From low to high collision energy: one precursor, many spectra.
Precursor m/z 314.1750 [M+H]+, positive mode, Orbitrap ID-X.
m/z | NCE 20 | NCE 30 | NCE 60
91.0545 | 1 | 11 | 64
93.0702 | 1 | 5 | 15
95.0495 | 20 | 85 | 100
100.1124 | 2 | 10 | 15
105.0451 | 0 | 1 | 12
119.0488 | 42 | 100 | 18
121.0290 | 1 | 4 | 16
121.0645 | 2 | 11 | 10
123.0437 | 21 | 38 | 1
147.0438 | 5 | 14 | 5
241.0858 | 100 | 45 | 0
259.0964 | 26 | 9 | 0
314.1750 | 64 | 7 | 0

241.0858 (C15H13O3+) is most intense at low collision energy but is overtaken by 95.0495 (C6H7O+) at high collision energy.
FRAGMENTS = 241.0858 C15H13O3+, 147.0438 C9H7O2+, 123.0437 C7H7O2+, 121.0645 C8H9O+, 121.0290 C7H5O2+, 119.0488 C8H7O+, 95.0495 C6H7O+, 93.0702 C7H9+
FORMULA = C19H23NO3
NAME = N,N-diethyl-2-(2-phenoxyethoxy)benzamide
SMILES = C(C)N(CC)C(=O)c1ccccc1OCCOc1ccccc1
